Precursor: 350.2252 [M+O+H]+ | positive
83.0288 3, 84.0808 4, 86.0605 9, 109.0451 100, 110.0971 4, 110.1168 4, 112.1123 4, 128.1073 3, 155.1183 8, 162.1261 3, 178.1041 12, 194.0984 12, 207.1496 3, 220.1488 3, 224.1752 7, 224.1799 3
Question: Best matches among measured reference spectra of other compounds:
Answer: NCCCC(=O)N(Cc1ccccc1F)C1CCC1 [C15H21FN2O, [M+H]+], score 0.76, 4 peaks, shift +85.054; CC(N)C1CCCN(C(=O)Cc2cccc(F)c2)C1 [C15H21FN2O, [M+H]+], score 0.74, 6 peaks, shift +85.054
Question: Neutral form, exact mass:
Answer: 333.2216
Question: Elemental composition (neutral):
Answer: C19H28FN3O
Question: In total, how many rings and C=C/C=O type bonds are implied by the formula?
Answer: 7
Question: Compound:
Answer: 1-(1-{1-[(4-fluorophenyl)methyl]pyrrolidine-2-carbonyl}piperidin-3-yl)ethan-1-amine
Question: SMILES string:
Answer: c1cc(CN2CCCC2C(=O)N2CCCC(C(C)N)C2)ccc1F
Question: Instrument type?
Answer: Bruker timsTOF Pro 2
Question: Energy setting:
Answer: 40 eV
Question: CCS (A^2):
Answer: 179.6
